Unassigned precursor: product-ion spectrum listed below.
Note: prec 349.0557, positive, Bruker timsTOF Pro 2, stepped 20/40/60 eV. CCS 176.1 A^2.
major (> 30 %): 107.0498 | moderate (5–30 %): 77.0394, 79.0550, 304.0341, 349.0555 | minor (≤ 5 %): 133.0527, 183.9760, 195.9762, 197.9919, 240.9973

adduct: [M+H]+
neutral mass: 348.0473
precursor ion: C16H18BrN2O2+
fragments: 304.0341 C15H15BrNO+; 197.9919 C8H9BrN+; 107.0498 C7H7O+; 79.0550 C6H7+; 77.0394 C6H5+
neutral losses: CH3NO (formamide (or NH3 + CO)) to 304.0341
diagnostic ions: 77.0394 = phenyl
formula: C16H17BrN2O2
rdbe: 9
groups: amide, phenol, tertiary amine, benzene ring, aryl bromide
smiles: CN(Cc1cccc(O)c1)C(C(N)=O)c1cccc(Br)c1
